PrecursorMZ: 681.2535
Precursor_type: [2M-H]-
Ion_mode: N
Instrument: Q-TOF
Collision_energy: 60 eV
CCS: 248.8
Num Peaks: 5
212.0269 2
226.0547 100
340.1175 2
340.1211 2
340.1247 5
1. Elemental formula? C16H23NO5S
2. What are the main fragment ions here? 226.0547 C10H12NO3S-
3. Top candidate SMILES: c12ccc(S(=O)(=O)NCC(C(=O)O)C(C)C)cc1CC(C)(C)O2
